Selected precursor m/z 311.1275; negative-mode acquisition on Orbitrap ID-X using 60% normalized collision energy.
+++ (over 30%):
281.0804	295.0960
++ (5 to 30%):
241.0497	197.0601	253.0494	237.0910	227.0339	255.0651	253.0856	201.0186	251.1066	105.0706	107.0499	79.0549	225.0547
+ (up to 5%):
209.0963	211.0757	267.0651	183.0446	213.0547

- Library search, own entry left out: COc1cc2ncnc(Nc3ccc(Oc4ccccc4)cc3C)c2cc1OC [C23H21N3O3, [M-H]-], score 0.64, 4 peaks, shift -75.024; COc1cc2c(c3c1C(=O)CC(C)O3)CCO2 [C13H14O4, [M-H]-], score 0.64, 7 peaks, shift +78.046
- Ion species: [M-H]-
- Which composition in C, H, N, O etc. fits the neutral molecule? C19H20O4
- What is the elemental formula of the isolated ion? C19H19O4-
- Assign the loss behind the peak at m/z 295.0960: CH4
- Key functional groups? phenol, benzene ring
- Structure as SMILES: C=CC(C)(C)c1c2c(c(O)c3ccc(=O)oc13)C=CC(C)(C)O2
- Title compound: nor-Dentatin
- Where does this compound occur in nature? Clausena excavata, Citrus trifoliata and others
